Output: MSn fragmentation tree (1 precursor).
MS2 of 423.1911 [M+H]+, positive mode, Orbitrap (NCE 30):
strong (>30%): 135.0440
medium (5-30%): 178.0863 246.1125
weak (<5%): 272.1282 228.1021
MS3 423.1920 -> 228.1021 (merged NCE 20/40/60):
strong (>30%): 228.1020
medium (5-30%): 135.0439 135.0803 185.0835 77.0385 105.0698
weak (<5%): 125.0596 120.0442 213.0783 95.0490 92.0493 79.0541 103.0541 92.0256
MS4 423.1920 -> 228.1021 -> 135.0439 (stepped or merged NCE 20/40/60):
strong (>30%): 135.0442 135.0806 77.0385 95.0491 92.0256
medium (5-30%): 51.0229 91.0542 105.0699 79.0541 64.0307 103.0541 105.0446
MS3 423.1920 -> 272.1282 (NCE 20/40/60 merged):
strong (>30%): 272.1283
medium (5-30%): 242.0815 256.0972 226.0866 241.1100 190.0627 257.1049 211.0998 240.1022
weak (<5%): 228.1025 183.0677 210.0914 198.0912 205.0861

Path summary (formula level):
C24H27N2O5+ -(C10H13NO3)-> C14H14NO2+ -(C6H7N)-> C8H7O2+
C24H27N2O5+ -(C8H9NO2)-> C16H18NO3+
- Best-fit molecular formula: C24H26N2O5
- Which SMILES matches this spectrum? COc1ccc(C(=O)N2CCn3cccc3C2c2cc(OC)c(OC)c(OC)c2)cc1
